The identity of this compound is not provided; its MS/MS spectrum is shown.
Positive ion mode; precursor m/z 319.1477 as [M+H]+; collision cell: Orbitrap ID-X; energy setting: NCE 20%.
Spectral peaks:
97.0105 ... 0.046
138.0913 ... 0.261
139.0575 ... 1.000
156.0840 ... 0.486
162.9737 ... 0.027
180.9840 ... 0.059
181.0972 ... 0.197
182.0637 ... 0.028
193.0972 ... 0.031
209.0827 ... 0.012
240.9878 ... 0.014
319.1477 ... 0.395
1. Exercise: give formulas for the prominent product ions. 156.0840 C8H14NS+, 139.0575 C8H11S+, 138.0913 C8H12NO+
2. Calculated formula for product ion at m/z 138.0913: C8H12NO+
3. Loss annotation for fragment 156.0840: C9H9NO2
4. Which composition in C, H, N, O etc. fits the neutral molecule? C17H22N2O2S
5. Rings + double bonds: 8
6. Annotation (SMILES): CCOc1ccc(NC(=O)NCC(C)(C)c2ccsc2)cc1
